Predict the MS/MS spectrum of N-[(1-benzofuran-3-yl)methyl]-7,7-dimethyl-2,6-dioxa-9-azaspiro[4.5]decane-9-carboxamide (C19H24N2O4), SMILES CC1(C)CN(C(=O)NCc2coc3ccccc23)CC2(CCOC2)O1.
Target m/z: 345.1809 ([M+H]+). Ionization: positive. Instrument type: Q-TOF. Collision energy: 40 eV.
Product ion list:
ABUNDANT [30-100%]: [84.081, 131.049]
LESS ABUNDANT [5-30%]: [83.050, 98.061, 101.060, 103.055, 154.123, 172.134]
